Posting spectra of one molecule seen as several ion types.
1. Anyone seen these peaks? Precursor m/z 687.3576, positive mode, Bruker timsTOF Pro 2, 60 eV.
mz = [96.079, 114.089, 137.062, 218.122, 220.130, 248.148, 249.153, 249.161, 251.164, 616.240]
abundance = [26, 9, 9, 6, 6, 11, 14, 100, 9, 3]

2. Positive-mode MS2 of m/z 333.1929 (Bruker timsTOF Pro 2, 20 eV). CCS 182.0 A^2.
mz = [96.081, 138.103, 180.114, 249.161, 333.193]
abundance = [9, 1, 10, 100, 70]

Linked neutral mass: 332.1842 from 687.3576 as [2M+Na]+, 332.1856 from 333.1929 as [M+H]+
Formula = C17H24N4O3
Fragments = from the [M+H]+ precursor, 249.161 C14H21N2O2+; 180.114 C9H14N3O+; 96.081 C6H10N+
Smiles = Cc1nc(CN2CCCC(NC(=O)c3occc3C(C)C)C2)no1
